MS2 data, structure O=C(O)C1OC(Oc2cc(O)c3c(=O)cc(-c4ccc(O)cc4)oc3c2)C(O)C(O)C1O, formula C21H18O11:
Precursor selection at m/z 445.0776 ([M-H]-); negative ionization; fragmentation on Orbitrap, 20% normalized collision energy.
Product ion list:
445.0761 7; 269.0442 100; 175.0241 18; 113.0239 53; 103.0032 5; 99.0082 3; 95.0134 3; 85.0290 8; 59.0134 4
